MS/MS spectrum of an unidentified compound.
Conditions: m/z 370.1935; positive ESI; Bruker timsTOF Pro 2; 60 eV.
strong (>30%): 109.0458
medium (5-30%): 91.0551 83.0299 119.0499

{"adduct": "[M+H]+", "precursor_ion": "C21H25FN3O2+", "formula": "C21H24FN3O2", "rdbe": "11", "groups": "tertiary amine; urea; benzene ring; aryl fluoride", "smiles": "O=C(NC1COc2ccccc21)N1CCCN(Cc2ccc(F)cc2)CC1"}
